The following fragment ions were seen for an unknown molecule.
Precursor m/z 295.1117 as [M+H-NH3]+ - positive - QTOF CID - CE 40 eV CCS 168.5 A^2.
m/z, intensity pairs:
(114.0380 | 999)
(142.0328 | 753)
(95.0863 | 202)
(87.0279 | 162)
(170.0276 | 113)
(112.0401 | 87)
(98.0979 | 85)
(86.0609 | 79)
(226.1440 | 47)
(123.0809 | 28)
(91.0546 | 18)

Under [M+H-NH3]+, neutral M equals 295.1117 + 16.0193 = 311.1310 Da.
Note: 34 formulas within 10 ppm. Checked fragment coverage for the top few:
C11H22FN3O4S -1.7 ppm, 98%
C14H21N3O3S +2.0 ppm, 98%
C9H22ClN7OS +4.7 ppm, 98%
C8H22N7O2PS +5.3 ppm, 98%
Rather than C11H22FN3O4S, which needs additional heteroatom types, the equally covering C14H21N3O3S is selected (+2.0 ppm, RDBE 6).
Fragment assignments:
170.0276 C7H8NO2S+, loss of C7H11NO
142.0328 C6H8NOS+, loss of C8H11NO2
114.0380 C5H8NS+, loss of C9H11NO3
112.0401 C5H6NO2+, loss of C9H13NOS
98.0979 C6H12N+, loss of C8H7NO3S
95.0863 C7H11+, loss of C7H8N2O3S
86.0609 C4H8NO+, loss of C10H11NO2S
Annotation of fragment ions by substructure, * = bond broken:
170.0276 *C(=O)Cn1c(C)c(C)sc1=O
142.0328 *Cn1c(C)c(C)sc1=O
98.0979 *NC1(*)CCCCC1
Best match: 1-[2-(4,5-dimethyl-2-oxo-2,3-dihydro-1,3-thiazol-3-yl)acetamido]cyclohexane-1-carboxamide (C14H21N3O3S), SMILES Cc1sc(=O)n(CC(=O)NC2(C(N)=O)CCCCC2)c1C
